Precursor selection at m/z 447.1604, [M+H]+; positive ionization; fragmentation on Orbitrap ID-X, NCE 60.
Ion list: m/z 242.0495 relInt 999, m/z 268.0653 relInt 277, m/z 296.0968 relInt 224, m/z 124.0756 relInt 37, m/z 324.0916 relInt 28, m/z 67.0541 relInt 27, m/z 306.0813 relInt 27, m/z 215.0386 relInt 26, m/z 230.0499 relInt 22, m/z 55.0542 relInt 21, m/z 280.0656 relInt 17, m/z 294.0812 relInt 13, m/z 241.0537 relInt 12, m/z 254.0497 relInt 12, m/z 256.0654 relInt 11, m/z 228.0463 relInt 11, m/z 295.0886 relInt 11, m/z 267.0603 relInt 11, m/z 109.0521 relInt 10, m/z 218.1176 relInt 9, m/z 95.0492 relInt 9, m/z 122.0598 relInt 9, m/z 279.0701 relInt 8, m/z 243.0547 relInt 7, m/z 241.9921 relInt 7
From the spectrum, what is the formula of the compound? C23H22N6O2S. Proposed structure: COc1cccc(NC(=O)C2CCN(c3nc4ccc(-c5cncnc5)nc4s3)CC2)c1. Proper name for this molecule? N-(3-METHOXYPHENYL)-1-[5-(PYRIMIDIN-5-YL)-[1,3]THIAZOLO[5,4-B]PYRIDIN-2-YL]PIPERIDINE-4-CARBOXAMIDE.
